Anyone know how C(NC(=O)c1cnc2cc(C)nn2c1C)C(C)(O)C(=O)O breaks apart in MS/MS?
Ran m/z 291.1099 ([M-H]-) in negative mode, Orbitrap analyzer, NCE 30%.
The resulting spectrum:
# Dominant, > 30 %
41.998 [CNO-], 98.024 [C4H4NO2-], 146.072 [C8H8N3-], 189.078 [C9H9N4O-], 203.093 [C10H11N4O-], 245.104 [C12H13N4O2-], 291.109 [C13H15N4O4-]
# Intermediate, 5–30 %
70.029 [C3H4NO-], 118.050 [C4H8NO3-], 144.030 [C5H6NO4-], 190.062, 229.109 [C12H13N4O-]
